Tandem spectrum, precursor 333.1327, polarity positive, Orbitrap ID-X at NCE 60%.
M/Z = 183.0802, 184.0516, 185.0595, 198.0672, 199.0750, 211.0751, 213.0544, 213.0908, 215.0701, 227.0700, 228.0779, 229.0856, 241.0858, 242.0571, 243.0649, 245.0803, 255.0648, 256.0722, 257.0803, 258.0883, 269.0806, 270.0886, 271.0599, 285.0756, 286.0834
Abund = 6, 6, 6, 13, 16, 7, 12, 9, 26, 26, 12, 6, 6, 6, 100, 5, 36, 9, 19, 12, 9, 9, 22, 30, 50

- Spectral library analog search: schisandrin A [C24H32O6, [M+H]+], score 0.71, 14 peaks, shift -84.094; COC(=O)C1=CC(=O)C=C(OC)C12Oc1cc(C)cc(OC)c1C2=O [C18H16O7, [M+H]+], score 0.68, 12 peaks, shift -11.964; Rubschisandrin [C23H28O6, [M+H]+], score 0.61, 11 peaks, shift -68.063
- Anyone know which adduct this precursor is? [M+H]+
- Candidate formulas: C13H21ClN4O4 (+0.9 ppm), C18H20O6 (-1.7 ppm), C10H22ClFN4O5 (-2.6 ppm), C11H26ClN2O5P (-4.1 ppm), C12H25ClO8 (+4.9 ppm); 34 CHNOPSFCl formulas within 5 ppm
- Assigned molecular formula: C18H20O6
- Detected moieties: ester; methoxy; benzene ring
- Elucidated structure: COC(=O)c1ccc(OC)c(-c2c(OC)cc(OC)cc2OC)c1
